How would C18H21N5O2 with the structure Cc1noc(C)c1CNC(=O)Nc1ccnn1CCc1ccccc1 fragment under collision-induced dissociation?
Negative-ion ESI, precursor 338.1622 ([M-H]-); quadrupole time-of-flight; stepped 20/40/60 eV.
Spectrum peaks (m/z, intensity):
# m/z | intensidade | atribuição
82.0419 | 100 | C3H4N3-
108.0207 | 7 | C4H2N3O-
234.0998 | 20 | C10H12N5O2-
338.1626 | 11 | C18H20N5O2-
